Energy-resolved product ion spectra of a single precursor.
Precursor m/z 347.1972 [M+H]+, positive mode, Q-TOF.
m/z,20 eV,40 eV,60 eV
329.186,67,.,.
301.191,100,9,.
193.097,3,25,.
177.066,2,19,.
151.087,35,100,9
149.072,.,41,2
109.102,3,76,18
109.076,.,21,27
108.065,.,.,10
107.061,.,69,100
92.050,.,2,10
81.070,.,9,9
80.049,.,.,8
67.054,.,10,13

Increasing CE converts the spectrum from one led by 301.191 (C18H25N2O2+) to one led by 107.061 (C6H7N2+).
{"fragments": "329.186 C19H25N2O3+, 301.191 C18H25N2O2+, 193.097 C10H13N2O2+, 177.066 C9H9N2O2+, 151.087 C8H11N2O+, 149.072 C8H9N2O+, 109.102 C8H13+, 109.076 C6H9N2+", "formula": "C19H26N2O4", "smiles": "OC(=O)CC(C)(C(=O)Nc1ccc(NC(C)=O)cc1)C1CCCCC1"}
